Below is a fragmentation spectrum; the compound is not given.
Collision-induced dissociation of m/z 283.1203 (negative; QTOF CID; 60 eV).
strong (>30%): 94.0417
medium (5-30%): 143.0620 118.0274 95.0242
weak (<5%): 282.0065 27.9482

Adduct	[M-H]-
Formula	C15H16N4O2
Smiles	CCCNC(=O)c1cccc(C(=O)Nc2cnccn2)c1
Name	N1-propyl-N3-(pyrazin-2-yl)benzene-1,3-dicarboxamide
